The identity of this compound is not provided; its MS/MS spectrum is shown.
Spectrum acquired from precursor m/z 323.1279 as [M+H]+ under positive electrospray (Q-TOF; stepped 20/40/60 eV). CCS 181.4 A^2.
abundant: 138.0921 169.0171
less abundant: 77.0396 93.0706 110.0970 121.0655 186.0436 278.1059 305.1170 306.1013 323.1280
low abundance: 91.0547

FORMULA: C15H19ClN4O2
NAME: 4-chloro-3-cyclopropyl-N-[(2S,3R)-2-cyclopropyl-6-oxopiperidin-3-yl]-1H-pyrazole-5-carboxamide
SMILES: C1CC(NC(=O)c2[nH]nc(C3CC3)c2Cl)C(C2CC2)NC1=O
